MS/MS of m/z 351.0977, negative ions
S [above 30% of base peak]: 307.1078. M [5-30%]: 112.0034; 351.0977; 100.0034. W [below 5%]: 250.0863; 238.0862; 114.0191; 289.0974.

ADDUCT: [M-H]-
FORMULA: C19H16N2O5
GROUPS: carboxylic acid; amide; benzene ring; pyridine
NAME: Roxadustat
SMILES: Cc1nc(C(=O)NCC(=O)O)c(O)c2ccc(Oc3ccccc3)cc12
INSTRUMENT: Orbitrap ID-X
COLLISION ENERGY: NCE 20%
